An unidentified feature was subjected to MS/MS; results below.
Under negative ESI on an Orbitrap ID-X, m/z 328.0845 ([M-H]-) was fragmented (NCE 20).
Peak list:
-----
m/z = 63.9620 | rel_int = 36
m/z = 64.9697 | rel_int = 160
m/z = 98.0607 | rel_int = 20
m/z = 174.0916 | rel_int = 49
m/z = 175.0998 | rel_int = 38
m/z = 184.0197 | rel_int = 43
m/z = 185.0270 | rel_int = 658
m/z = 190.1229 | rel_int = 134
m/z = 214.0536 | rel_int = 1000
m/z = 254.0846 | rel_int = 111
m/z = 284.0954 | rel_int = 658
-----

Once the [M-H]- adduct is accounted for, M = 328.0845 + 1.0073 = 329.0918 Da.
33 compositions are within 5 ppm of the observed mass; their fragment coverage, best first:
C9H20ClN5O4S -2.1 ppm, 100%
C14H19NO6S -4.7 ppm, 100%
C12H21F2NO3S2 -4.0 ppm, 91%
C8H18ClFN7O2P -4.4 ppm, 88%
Candidate C14H19NO6S preferred (-4.7 ppm, RDBE 6); candidates such as C9H20ClN5O4S achieve the same coverage only with more heteroatom kinds.
With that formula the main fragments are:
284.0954 C13H18NO4S-, loss of carbon dioxide (CO2)
254.0846 C12H16NO3S-, loss of C2H2O3
214.0536 C9H12NO3S-, loss of C5H6O3
185.0270 C8H9O3S-, loss of C6H9NO3
64.9697 HO2S-, loss of C14H17NO4
Pretty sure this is COc1ccc(S(=O)(=O)N(C)C2CCOC2)c(CC(=O)O)c1 - formula checks out as C14H19NO6S.
